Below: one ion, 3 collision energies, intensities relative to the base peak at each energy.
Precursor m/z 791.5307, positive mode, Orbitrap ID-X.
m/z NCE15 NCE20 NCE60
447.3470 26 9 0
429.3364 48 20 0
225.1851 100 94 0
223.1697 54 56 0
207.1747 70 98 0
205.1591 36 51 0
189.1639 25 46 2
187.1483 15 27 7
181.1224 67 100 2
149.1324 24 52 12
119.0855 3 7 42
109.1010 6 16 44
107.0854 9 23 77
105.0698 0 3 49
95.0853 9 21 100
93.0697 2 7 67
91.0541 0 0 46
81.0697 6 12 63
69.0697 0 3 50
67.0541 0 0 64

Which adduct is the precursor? [M+H]+
What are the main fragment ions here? 181.1224 C11H17O2+, 149.1324 C11H17+, 119.0855 C9H11+, 109.1010 C8H13+, 107.0854 C8H11+, 105.0698 C8H9+, 95.0853 C7H11+, 93.0697 C7H9+
Molecular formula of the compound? C45H74O11
Proposed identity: Oligomycin A
Deduced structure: CCC1C=CC=CCC(C)C(O)C(C)(O)C(=O)C(C)C(O)C(C)C(=O)C(C)C(O)C(C)C=CC(=O)OC2C(C)C(CC1)OC1(CCC(C)C(CC(C)O)O1)C2C
